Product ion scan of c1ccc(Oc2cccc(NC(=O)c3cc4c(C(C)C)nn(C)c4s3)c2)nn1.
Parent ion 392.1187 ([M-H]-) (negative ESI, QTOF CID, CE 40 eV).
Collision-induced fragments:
134.025  4, 149.017  2
163.034  7, 164.041  18
179.065  100
